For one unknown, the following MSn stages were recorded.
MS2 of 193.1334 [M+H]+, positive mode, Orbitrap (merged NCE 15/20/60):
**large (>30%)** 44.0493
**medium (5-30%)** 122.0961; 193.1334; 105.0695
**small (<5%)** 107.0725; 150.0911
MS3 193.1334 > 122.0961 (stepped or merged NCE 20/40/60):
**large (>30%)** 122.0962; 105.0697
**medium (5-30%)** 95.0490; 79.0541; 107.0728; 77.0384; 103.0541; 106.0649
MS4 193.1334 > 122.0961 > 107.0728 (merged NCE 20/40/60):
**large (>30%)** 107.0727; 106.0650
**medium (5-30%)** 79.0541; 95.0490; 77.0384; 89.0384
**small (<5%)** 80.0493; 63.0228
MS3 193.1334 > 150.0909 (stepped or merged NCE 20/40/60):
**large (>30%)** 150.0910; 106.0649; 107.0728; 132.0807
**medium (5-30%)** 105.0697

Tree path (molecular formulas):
C11H17N2O+ -(C3H5NO)-> C8H12N+ -(CH3)-> C7H9N+
C11H17N2O+ -(C2H5N)-> C9H12NO+
Formula: C11H16N2O
Class: Benzenoids > Benzene and substituted derivatives > Xylenes
Smiles: Cc1cccc(C)c1NC(=O)C(C)N
Name: tocainide
